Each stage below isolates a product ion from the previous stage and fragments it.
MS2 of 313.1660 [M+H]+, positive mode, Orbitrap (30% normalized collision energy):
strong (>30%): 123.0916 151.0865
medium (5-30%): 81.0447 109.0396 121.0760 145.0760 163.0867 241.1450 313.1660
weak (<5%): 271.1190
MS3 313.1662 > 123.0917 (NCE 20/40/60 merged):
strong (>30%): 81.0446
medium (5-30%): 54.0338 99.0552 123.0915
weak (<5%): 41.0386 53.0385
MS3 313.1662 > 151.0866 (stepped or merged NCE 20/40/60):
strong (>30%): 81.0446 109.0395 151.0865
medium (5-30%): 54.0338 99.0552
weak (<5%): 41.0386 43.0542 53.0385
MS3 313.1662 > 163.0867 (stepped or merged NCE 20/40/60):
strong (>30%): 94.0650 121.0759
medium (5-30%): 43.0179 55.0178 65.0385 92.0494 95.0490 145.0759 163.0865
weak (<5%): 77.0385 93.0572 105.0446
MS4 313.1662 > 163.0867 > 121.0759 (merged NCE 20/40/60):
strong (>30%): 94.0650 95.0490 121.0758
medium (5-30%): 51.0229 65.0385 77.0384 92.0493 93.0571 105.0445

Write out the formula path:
C17H21N4O2+ -(C10H10N2O2)-> C7H11N2+
C17H21N4O2+ -(C9H10N2O)-> C8H11N2O+
C17H21N4O2+ -(C8H10N2O)-> C9H11N2O+ -(C2H2O)-> C7H9N2+
{"formula": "C17H20N4O2", "smiles": "c12ccccc1N(C(=O)Cc1ccn(C(C)C)n1)CCC(=O)N2"}
